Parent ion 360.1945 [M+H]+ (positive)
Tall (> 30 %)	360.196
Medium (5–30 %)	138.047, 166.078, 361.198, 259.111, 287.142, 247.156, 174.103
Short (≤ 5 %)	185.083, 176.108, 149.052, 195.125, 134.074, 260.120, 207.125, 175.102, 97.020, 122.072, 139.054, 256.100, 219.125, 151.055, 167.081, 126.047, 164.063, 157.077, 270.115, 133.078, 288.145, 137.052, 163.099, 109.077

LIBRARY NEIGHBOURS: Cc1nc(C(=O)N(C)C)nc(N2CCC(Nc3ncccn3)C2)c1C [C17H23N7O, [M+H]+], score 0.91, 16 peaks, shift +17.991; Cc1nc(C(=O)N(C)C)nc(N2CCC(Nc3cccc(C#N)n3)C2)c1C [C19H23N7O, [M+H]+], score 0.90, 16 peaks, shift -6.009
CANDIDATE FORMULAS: C14H31FNO6P (-0.2 ppm), C17H22FN7O (+0.7 ppm), C12H22F5N7 (+4.3 ppm), C19H31ClFNS (+6.3 ppm); 51 CHNOPSFCl formulas within 10 ppm
FORMULA: C17H22FN7O
PRECURSOR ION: C17H23FN7O+
FRAGMENTS: 287.142 C14H16FN6+; 259.111 C12H12FN6+; 247.156 C13H19N4O+; 166.078 C8H9FN3+; 138.047 C6H5FN3+
SMILES: N1(c2nc(C(=O)N(C)C)nc(C)c2C)CCC(Nc2ncc(F)cn2)C1
INSTRUMENT: Bruker timsTOF Pro 2
COLLISION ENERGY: stepped 20/40/60 eV
CCS: 187.1
